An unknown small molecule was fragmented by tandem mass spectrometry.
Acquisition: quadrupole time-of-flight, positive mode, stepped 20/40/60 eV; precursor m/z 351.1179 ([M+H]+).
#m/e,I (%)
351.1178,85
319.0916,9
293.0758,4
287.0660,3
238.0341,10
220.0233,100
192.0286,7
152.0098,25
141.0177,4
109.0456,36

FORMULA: C17H19FN2O3S
GROUPS: amide; methoxy; benzene ring; pyrrolidine; thiazole; aryl fluoride
SMILES: COC1CN(C(=O)c2csc(Cc3ccc(F)cc3)n2)CC1OC
